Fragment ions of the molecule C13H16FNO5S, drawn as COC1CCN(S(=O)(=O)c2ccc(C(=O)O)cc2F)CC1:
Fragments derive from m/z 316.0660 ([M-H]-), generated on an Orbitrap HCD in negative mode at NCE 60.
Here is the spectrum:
64.9698:100;
63.9619:80;
178.0537:39;
75.0235:33;
157.9838:32;
138.9854:27;
94.0219:25;
94.9956:14;
49.0079:12;
109.0090:10;
110.0168:6;
78.0106:6;
62.0157:5;
106.0055:5;
65.0028:5;
252.0694:4
